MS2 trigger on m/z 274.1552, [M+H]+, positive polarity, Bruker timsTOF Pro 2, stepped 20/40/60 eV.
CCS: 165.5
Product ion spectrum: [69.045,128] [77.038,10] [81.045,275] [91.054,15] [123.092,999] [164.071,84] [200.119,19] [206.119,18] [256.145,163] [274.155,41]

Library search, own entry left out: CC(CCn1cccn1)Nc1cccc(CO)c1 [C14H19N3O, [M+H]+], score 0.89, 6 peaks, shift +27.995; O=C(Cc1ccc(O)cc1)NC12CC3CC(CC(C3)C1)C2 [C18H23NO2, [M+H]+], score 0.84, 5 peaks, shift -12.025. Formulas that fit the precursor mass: C15H19N3O2 (+0.7 ppm), C10H22F3N3S (-2.7 ppm), C12H20FN3O3 (-3.5 ppm), C10H20ClN7 (+3.9 ppm); 13 CHNOPSFCl formulas within 10 ppm. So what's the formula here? C15H19N3O2. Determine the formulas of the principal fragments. 256.145 C15H18N3O+, 164.071 C9H10NO2+, 123.092 C7H11N2+, 81.045 C4H5N2+, 69.045 C3H5N2+. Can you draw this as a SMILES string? Cc1cc(NC(C)CCn2cccn2)cc(C(=O)O)c1.
